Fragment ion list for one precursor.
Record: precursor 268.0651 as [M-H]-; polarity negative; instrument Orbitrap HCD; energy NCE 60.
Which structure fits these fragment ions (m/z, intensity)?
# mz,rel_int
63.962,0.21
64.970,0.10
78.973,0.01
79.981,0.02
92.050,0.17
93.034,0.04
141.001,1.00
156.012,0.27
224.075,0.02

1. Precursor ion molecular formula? C12H14NO4S-
2. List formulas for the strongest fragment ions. 156.012 C6H6NO2S-; 141.001 C6H5O2S-; 92.050 C6H6N-; 64.970 HO2S-; 63.962 O2S-
3. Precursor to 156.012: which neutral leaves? C6H8O2
4. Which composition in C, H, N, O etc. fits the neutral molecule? C12H15NO4S
5. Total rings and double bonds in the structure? 6
6. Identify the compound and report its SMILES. O=C(O)C1CCCN(S(=O)(=O)c2ccccc2)C1
